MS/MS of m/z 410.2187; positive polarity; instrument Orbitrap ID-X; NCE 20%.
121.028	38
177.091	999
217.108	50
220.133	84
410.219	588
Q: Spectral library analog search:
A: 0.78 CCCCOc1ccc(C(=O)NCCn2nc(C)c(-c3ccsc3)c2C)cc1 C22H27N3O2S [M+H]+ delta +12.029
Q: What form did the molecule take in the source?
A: [M+H]+
Q: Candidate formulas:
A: C22H27N5O3 (+0.1 ppm), C16H32ClF4N3O2 (-1.2 ppm), C16H33Cl2N7O (-2.3 ppm), C11H29F2N7O7 (+4.3 ppm); 34 CHNOPSFCl formulas within 5 ppm
Q: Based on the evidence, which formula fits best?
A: C22H27N5O3
Q: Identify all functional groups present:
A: amide, benzene ring, pyrazole
Q: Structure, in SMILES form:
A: n1(-c2ccc(=O)n(CCNC(=O)c3ccc(OCCCC)cc3)n2)nc(C)cc1C
